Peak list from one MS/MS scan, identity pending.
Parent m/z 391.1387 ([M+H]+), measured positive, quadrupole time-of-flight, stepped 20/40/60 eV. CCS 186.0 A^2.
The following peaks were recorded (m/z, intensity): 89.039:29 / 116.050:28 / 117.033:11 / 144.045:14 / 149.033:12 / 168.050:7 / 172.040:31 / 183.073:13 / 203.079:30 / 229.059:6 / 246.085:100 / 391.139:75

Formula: C19H17F3N4O2
Translate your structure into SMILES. O=C(c1ocnc1-c1ccccc1)N1CCCC(c2ncc(C(F)(F)F)[nH]2)C1
